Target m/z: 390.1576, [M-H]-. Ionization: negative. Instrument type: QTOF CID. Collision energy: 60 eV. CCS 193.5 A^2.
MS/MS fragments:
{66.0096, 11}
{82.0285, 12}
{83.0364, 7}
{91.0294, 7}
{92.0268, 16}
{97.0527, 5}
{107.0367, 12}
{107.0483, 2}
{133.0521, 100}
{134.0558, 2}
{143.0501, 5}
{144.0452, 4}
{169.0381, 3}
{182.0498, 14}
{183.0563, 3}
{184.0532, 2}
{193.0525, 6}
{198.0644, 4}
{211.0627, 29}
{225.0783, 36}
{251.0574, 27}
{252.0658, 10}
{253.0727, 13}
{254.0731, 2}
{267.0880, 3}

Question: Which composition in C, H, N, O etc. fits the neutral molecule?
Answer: C21H21N5O3
Question: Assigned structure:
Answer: COc1cccc(C2C(C(=O)Nc3ccccc3OC)=C(C)Nc3ncnn32)c1
